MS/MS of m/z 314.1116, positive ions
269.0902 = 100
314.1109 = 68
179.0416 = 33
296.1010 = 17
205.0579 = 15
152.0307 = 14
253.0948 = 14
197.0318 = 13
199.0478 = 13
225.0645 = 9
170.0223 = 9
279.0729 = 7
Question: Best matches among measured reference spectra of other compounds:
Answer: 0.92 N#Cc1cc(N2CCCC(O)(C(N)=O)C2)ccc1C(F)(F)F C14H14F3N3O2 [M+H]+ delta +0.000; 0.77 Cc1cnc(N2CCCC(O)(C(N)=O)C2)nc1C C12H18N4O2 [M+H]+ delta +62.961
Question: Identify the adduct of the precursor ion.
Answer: [M+H]+
Question: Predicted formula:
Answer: C14H14F3N3O2
Question: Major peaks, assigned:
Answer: 296.1010 C14H13F3N3O+; 269.0902 C13H12F3N2O+; 253.0948 C13H12F3N2+; 179.0416 C9H5F2N2+; 152.0307 C8H4F2N+
Question: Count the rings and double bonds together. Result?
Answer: 8
Question: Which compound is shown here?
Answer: 1-[5-cyano-2-(trifluoromethyl)phenyl]-3-hydroxypiperidine-3-carboxamide
Question: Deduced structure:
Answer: N#Cc1ccc(C(F)(F)F)c(N2CCCC(O)(C(N)=O)C2)c1
Question: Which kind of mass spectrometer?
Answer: Bruker timsTOF Pro 2
Question: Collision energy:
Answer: 20/40/60 eV combined
Question: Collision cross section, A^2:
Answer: 164.5
